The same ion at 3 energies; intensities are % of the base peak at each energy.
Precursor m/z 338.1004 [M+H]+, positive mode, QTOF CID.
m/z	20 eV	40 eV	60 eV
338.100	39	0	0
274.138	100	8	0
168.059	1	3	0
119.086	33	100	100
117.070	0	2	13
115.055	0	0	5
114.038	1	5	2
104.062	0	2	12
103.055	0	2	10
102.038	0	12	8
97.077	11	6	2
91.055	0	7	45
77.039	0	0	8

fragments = 119.086 C9H11+, 117.070 C9H9+, 104.062 C8H8+, 91.055 C7H7+
formula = C15H19N3O2S2
smiles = S(=O)(=O)(Cc1cc(C)cc(C)c1)c1nnc(N2CCCC2)s1
